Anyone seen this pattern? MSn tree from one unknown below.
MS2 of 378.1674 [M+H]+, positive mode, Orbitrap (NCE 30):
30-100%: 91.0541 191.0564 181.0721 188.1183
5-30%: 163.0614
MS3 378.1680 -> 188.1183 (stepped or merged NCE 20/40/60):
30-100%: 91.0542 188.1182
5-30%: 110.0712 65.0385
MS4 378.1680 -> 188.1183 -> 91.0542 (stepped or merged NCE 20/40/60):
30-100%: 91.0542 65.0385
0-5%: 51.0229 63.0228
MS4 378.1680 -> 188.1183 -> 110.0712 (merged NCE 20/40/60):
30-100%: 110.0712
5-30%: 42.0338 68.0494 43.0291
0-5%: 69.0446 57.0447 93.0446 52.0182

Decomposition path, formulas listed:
C19H20N7O2+ -(C8H6N4O2)-> C11H14N3+ -(C4H7N3)-> C7H7+
C19H20N7O2+ -(C8H6N4O2)-> C11H14N3+ -(C6H6)-> C5H8N3+
{"formula": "C19H19N7O2", "smiles": "Cc1cc(NC(=O)Cn2cnc3c(cnn3C)c2=O)n(Cc2ccccc2)n1"}
